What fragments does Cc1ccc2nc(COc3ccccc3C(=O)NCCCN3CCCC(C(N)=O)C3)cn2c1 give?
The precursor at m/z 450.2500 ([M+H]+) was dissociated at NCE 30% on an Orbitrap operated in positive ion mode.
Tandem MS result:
[145.076,100][C9H9N2+] [265.097,9][C16H13N2O2+] [322.155,5][C19H20N3O2+] [287.140,3][C16H19N2O3+] [239.118,2][C15H15N2O+] [178.086,2][C10H12NO2+]
[330.229,2]
